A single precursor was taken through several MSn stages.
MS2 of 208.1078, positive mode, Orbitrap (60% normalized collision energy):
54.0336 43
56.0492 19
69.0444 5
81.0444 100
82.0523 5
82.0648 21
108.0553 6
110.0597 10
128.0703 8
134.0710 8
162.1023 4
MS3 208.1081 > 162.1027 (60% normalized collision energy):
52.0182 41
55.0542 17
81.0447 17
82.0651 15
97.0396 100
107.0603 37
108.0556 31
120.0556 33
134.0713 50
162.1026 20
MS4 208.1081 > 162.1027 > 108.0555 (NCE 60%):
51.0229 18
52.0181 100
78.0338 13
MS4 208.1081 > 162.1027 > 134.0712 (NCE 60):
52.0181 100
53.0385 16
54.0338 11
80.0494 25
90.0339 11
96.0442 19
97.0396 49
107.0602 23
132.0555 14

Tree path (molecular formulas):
C10H14N3O2+ -(CH2O2)-> C9H12N3+ -(C4H6)-> C5H6N3+
C10H14N3O2+ -(CH2O2)-> C9H12N3+ -(C2H4)-> C7H8N3+
1. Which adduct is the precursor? [M+H]+
2. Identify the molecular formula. C10H13N3O2
3. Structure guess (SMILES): O=C(O)C1CCCN(c2cnccn2)C1
